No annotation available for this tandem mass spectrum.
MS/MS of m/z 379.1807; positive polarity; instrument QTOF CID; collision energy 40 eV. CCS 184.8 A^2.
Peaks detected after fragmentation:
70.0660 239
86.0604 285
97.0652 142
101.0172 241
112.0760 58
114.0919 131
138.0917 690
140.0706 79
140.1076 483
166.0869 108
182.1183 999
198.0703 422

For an [M+H]+ ion, the uncharged species has mass 379.1807 - 1.0073 = 378.1734 Da.
80 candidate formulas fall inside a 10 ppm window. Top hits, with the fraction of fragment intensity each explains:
C18H24ClFN6 -0.2 ppm, 100%
C11H26N10OS2 +0.5 ppm, 100%
C13H21F3N8O2 -1.4 ppm, 100%
C18H26N4O3S +2.3 ppm, 100%
Tie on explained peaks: C18H26N4O3S vs C18H24ClFN6. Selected C18H26N4O3S at +2.3 ppm, RDBE 8.
Annotated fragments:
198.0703 C8H12N3OS+, loss of C10H15NO2
182.1183 C10H16NO2+, loss of C8H11N3OS
140.1076 C8H14NO+, loss of C10H13N3O2S
138.0917 C8H12NO+, loss of C10H15N3O2S
101.0172 C3H5N2S+, loss of C15H22N2O3
86.0604 C4H8NO+, loss of C14H19N3O2S
70.0660 C4H8N+, loss of C14H19N3O3S; pyrrolinium (proline/pyrrolidine immonium)
Bond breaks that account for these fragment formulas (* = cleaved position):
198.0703 *N1CCCC1C(=O)Nc1nccs1
182.1183 *C(=O)CC(C)NC(=O)C1CCCC1
140.1076 *C(C)NC(=O)C1CCCC1
138.0917 *C(C)NC(=O)C1CCCC1
Correct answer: CC(CC(=O)N1CCCC1C(=O)Nc1nccs1)NC(=O)C1CCCC1 with formula C18H26N4O3S
